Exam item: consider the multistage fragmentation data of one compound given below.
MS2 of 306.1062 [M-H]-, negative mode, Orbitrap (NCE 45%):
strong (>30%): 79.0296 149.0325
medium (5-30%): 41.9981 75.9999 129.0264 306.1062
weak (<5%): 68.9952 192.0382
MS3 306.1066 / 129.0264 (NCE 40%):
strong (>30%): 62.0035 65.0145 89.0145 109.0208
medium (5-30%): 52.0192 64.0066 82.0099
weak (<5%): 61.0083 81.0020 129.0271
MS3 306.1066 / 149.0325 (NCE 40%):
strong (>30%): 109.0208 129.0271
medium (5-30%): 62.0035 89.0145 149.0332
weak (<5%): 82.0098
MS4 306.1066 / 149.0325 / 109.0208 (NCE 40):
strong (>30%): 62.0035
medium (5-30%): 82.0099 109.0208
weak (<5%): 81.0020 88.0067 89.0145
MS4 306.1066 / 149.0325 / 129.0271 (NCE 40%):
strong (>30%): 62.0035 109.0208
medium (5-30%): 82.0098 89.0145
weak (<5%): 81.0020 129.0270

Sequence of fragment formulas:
C12H15F3N3O3-, minus C7H12FNO3 gives C5H3F2N2-
C12H15F3N3O3-, minus C7H11NO3 gives C5H4F3N2-, minus F2H2 gives C5H2FN2-
C12H15F3N3O3-, minus C7H11NO3 gives C5H4F3N2-, minus FH gives C5H3F2N2-
FORMULA	C12H16F3N3O3
SMILES	Cc1c(C(=O)NC2(CCO)CCOC2)n[nH]c1C(F)(F)F
